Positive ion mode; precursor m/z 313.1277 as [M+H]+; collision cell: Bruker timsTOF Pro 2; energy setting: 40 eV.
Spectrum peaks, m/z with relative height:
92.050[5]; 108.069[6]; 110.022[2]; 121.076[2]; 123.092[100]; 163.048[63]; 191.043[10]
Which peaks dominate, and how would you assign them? 191.043 C7H6F3N2O+; 163.048 C6H6F3N2+; 123.092 C7H11N2+
Molecular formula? C14H15F3N4O
Which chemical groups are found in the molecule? amide, pyridine, pyrazole, trifluoromethyl
Proposed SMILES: Cc1cccc(N(C)C(=O)Cc2ccn(CC(F)(F)F)n2)n1
